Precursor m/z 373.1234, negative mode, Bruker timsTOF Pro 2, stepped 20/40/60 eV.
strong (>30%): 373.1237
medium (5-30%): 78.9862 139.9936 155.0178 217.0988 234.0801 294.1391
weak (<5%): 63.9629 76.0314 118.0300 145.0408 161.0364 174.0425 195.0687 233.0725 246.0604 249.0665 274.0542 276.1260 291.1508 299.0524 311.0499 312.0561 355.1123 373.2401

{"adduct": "[M-H]-", "formula": "C19H22N2O4S", "fragments": "294.1391 C18H18N2O2-; 217.0988 C12H13N2O2-; 155.0178 C7H7O2S-; 139.9936 C6H4O2S-; 78.9862 CH3O2S-", "groups": "amide; sulfone; benzene ring", "smiles": "CC(C)CNC(=O)c1ccccc1NC(=O)c1ccc(S(C)(=O)=O)cc1"}
